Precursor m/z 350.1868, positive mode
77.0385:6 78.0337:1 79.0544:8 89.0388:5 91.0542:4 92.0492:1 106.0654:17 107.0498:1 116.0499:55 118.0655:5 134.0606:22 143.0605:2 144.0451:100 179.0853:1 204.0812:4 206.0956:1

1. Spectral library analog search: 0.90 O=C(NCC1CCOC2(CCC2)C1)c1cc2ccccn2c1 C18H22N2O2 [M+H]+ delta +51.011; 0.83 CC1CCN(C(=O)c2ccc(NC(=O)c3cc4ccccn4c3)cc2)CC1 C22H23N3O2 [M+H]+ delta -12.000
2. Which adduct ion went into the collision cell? [M+H]+
3. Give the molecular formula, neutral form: C21H23N3O2
4. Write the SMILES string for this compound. CC(C)(C)NC(=O)c1cccc(CNC(=O)c2ccc3[nH]ccc3c2)c1
5. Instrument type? Bruker timsTOF Pro 2
6. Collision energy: 60 eV
7. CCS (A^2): 194.5
